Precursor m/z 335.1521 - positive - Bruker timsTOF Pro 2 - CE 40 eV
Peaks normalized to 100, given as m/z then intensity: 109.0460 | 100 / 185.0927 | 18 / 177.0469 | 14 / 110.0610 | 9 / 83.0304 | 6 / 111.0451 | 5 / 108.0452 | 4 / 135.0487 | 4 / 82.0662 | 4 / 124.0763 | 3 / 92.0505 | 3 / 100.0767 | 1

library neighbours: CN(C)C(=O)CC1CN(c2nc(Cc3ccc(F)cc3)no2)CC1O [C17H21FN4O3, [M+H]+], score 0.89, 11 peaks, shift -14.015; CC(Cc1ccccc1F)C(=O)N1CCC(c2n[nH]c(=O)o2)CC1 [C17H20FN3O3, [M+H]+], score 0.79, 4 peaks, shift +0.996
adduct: [M+H]+
formula: C16H19FN4O3
fragments: 177.0469 C9H6FN2O+; 109.0460 C7H6F+; 82.0662 C5H8N+
smiles: CNC(=O)CC1CN(c2nc(Cc3ccc(F)cc3)no2)CC1O
